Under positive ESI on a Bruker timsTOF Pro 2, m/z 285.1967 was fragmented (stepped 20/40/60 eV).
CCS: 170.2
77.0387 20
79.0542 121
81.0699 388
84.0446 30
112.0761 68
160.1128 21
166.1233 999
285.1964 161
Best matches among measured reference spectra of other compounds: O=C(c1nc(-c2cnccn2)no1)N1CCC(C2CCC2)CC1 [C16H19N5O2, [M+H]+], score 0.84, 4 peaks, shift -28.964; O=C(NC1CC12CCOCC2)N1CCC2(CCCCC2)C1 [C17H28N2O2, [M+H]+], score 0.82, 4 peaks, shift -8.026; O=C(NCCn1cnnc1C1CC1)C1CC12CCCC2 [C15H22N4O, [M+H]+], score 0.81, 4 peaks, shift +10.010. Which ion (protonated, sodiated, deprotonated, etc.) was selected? [M+H]+. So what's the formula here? C18H24N2O. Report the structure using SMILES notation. CC(CNC(=O)C1CC=CCC1)N1CCc2ccccc21.
